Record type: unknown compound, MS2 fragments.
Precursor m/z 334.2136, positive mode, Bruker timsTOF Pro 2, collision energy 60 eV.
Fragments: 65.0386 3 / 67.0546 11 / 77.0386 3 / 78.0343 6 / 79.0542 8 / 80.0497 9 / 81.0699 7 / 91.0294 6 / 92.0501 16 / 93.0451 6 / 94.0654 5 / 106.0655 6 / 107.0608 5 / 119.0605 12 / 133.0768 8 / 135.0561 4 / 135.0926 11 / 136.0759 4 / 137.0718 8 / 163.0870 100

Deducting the [M+H]+ adduct from the precursor gives 334.2136 - 1.0073 = 333.2063 Da.
18 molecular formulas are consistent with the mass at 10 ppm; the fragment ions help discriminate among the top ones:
C11H27N9OS +1.2 ppm, 45%
C18H27N3O3 +3.2 ppm, 100%
C16H24FN7 -4.2 ppm, 51%
C15H29ClFN5 -9.7 ppm, 65%
C18H27N3O3 was retained as the molecular formula: +3.2 ppm, RDBE 7, best fragment agreement.
Proposed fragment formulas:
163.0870 C9H11N2O+, loss of C9H17NO2
135.0926 C8H11N2+, loss of C10H17NO3
133.0768 C8H9N2+, loss of C10H19NO3
119.0605 C7H7N2+, loss of C11H21NO3
80.0497 C5H6N+, loss of C13H22N2O3
79.0542 C6H7+, loss of C12H21N3O3
67.0546 C5H7+, loss of C13H21N3O3
Proposed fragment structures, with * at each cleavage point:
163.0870 *c1cc(N2CCOCC2)ccn1
80.0497 *c1ccnc(*)c1
In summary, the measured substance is O=C(NCC1(O)CCCCCC1)c1cc(N2CCOCC2)ccn1, of composition C18H27N3O3.
